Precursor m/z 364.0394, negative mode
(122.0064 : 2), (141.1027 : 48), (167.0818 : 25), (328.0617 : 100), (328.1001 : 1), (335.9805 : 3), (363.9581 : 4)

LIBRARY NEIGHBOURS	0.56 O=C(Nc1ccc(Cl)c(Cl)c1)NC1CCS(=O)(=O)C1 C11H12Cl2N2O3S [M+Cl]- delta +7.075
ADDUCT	[M+Cl]-
CANDIDATE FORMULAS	C13H8F5N5 (0.0 ppm), C17H12FNO5 (+0.1 ppm), C14H17Cl2N3O2 (+0.7 ppm), C13H17ClN3O3P (+1.2 ppm), C10H9F2N7O4 (+4.8 ppm); 41 CHNOPSFCl formulas within 5 ppm
FORMULA	C14H17Cl2N3O2
PRECURSOR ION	C14H17Cl3N3O2-
SMILES	C1CCCCC1C(=O)NNC(=O)Nc1ccc(Cl)c(Cl)c1
INSTRUMENT	Orbitrap ID-X
COLLISION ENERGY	NCE 20
